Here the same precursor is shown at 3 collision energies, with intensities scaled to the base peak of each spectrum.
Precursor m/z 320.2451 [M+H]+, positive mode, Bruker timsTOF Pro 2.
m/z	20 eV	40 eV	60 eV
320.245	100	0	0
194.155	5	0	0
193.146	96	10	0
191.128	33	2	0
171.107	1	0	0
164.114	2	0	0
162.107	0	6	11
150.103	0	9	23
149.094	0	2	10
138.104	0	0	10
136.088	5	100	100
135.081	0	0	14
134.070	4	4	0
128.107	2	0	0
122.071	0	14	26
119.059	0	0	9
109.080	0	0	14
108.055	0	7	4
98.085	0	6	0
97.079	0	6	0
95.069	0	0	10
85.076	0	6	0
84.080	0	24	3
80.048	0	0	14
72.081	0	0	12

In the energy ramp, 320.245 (C17H30N5O+) starts as the base peak and 136.088 (C7H10N3+) ends as it.
FRAGMENTS: 193.146 C10H17N4+, 191.128 C10H15N4+, 150.103 C8H12N3+, 136.088 C7H10N3+, 122.071 C6H8N3+, 84.080 C5H10N+, 80.048 C5H6N+, 72.081 C4H10N+
FORMULA: C17H29N5O
SMILES: CC1CN(Cc2cnc(N3CCN(C)CC3)nc2)C(C)(C)CO1
